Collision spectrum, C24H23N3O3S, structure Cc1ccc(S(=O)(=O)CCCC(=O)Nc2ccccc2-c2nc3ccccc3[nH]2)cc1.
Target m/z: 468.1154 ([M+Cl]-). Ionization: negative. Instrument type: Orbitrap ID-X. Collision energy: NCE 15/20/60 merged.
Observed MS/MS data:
high [over 30%]:
432.1388 [C24H22N3O3S-], 208.0870, 155.0163
mid [5 to 30%]:
150.0552, 63.9618 [O2S-]
low [up to 5%]:
332.1507, 256.1334
